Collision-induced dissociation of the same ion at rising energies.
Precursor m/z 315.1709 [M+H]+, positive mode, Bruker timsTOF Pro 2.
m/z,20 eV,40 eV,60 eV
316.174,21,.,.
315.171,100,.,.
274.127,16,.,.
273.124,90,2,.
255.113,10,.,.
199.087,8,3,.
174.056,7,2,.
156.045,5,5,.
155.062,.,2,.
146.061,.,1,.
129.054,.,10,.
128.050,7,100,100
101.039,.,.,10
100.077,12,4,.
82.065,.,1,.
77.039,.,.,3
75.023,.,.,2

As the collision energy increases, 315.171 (C18H23N2O3+) gives way to 128.050 (C9H6N+) as the dominant ion.
1. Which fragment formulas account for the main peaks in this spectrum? 273.124 C15H17N2O3+, 128.050 C9H6N+, 100.077 C5H10NO+
2. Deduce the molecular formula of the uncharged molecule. C18H22N2O3
3. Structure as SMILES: CC(C)OCC1CN(C(=O)c2ccc3ccccc3n2)CCO1
